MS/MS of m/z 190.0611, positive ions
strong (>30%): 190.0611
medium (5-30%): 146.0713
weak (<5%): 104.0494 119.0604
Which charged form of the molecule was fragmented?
[M+H]+
Give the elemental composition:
C9H7N3O2
Which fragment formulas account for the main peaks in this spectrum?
146.0713 C8H8N3+
Q: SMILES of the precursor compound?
O=C(O)c1ccc(-c2ncn[nH]2)cc1
Instrument:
Orbitrap ID-X
CE:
20% (normalized)
